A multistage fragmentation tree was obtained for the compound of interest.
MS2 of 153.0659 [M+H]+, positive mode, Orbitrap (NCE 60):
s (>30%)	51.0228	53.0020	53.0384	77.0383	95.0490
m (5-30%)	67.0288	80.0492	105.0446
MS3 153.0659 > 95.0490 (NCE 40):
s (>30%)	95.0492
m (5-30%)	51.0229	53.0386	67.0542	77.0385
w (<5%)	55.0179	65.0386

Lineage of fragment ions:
C7H9N2O2+ -(CH2N2O)-> C6H7O+
{"formula": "C7H8N2O2", "smiles": "O=C(O)c1cc(C2CC2)[nH]n1"}
